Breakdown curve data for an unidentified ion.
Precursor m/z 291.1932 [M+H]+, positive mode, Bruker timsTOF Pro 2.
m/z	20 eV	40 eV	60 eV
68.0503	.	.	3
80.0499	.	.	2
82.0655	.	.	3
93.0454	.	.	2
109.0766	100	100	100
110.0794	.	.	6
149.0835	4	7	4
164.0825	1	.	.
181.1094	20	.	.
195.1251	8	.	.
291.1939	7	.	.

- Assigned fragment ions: 181.1094 C8H13N4O+, 109.0766 C6H9N2+
- Which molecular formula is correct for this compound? C14H22N6O
- SMILES: COC1CC(c2nc(C)n[nH]2)N(Cc2cnn(C)c2C)C1
